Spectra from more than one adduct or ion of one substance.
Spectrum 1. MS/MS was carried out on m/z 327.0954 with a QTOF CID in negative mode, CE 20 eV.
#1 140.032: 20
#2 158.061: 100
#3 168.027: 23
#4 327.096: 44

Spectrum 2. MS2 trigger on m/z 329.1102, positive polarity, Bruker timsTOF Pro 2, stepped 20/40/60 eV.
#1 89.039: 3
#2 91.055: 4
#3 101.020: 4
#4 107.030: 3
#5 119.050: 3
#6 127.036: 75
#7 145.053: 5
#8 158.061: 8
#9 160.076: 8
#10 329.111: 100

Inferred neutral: 328.1027 from 327.0954 as [M-H]-, 328.1029 from 329.1102 as [M+H]+
Assigned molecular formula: C18H14F2N2O2
Q: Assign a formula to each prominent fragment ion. from the [M-H]- precursor, 168.027 C8H4F2NO-, 158.061 C10H8NO-, 140.032 C7H4F2N-
Please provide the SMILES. Cn1c(C(=O)NCc2ccc(F)c(F)c2)cc2ccccc2c1=O
Name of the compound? N-[(3,4-difluorophenyl)methyl]-2-methyl-1-oxo-1,2-dihydroisoquinoline-3-carboxamide
